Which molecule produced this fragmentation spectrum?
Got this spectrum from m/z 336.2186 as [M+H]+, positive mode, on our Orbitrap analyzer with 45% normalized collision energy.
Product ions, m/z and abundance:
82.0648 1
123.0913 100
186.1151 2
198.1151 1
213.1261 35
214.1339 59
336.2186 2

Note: [M+H]+ assumed; M = 336.2186 - 1.0073 = 335.2113 Da.
Within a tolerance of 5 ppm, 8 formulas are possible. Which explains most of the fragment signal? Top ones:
C20H25N5 +1.0 ppm, 100%
C17H26FN5O -2.4 ppm, 100%
C12H29N7O2S +2.9 ppm, 99%
C19H30ClN3 -4.5 ppm, 52%
Equal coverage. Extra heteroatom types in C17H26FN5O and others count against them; C20H25N5 stands (+1.0 ppm, RDBE 11).
Can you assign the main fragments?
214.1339 C13H16N3+, loss of C7H10N2
213.1261 C13H15N3+, loss of C7H11N2
123.0913 C7H11N2+, loss of C13H15N3
Correct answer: Cc1cc(C(C)Nc2ccc(-c3cn4c(n3)CCCC4)cc2)nn1C with formula C20H25N5
